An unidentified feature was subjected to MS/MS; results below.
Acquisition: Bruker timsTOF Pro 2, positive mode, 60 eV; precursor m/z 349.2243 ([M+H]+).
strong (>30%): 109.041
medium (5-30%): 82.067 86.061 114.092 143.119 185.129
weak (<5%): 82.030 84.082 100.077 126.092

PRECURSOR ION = C18H29N4O3+
FORMULA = C18H28N4O3
SMILES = C1CN(C(C)=O)C2CN(C(=O)c3cn(C(C)(C)C)nc3C)CCC2O1
